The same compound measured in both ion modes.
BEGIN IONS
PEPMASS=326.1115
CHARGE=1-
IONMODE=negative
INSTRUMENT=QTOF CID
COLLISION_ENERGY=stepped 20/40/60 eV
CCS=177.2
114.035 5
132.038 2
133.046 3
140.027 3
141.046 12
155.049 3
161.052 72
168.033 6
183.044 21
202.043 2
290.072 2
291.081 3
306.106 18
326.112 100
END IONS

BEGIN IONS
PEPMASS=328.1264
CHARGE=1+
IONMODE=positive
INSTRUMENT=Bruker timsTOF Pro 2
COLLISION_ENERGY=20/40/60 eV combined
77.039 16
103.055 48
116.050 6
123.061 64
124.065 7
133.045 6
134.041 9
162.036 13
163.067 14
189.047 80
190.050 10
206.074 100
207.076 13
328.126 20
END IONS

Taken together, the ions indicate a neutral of 327.1188 from 326.1115 as [M-H]-, 327.1191 from 328.1264 as [M+H]+.
1. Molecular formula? C18H15F2N3O
2. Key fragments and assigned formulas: from the [M+H]+ precursor, 206.074 C10H9FN3O+; 189.047 C10H6FN2O+; 103.055 C8H7+; 77.039 C6H5+
3. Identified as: 3-(2-fluorophenyl)-N-[(1S)-1-(3-fluorophenyl)ethyl]-1H-pyrazole-4-carboxamide
4. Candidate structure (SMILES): CC(NC(=O)c1c[nH]nc1-c1ccccc1F)c1cccc(F)c1
